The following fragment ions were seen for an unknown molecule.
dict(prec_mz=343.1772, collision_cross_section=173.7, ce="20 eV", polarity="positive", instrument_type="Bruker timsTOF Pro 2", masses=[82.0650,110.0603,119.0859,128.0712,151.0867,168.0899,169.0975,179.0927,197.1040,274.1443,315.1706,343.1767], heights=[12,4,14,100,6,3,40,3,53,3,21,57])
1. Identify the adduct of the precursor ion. [M+H]+
2. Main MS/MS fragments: 197.1040 C8H13N4O2+; 179.0927 C8H11N4O+; 128.0712 C6H10NO2+; 119.0859 C9H11+; 110.0603 C6H8NO+; 82.0650 C5H8N+
3. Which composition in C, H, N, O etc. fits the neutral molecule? C18H22N4O3
4. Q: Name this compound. (3R,4S)-3-[2-(3-ethylphenyl)acetamido]-4-(1H-1,2,3-triazol-1-yl)cyclopentane-1-carboxylic acid
5. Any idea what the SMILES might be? CCc1cccc(CC(=O)NC2CC(C(=O)O)CC2n2ccnn2)c1
